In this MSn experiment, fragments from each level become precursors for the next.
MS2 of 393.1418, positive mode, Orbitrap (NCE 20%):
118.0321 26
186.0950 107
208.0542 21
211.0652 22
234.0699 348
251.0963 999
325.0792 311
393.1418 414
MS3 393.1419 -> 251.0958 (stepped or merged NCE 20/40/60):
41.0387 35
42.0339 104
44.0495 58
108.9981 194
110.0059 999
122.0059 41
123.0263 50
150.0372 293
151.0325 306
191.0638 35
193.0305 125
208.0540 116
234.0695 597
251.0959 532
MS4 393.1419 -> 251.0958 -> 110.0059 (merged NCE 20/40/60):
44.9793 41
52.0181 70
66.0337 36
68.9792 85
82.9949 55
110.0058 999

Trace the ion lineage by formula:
C18H25N4O2S2+ -(C7H10OS)-> C11H15N4OS+ -(C6H11N3O)-> C5H4NS+
Ion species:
[M+H]+
Formula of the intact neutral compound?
C18H24N4O2S2
Predicted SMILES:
O=C(CSC1CCCC1)NCCn1nc(-c2cccs2)n(C2CC2)c1=O
